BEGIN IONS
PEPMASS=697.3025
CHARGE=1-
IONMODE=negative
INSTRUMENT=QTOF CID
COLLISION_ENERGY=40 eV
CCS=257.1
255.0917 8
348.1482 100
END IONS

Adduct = [2M-H]-
Neutral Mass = 349.1539
Formula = C19H19N5O2
Smiles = N(C(=O)C(C)NC(=O)c1cccc(-c2n[nH]c(C)n2)c1)c1ccccc1
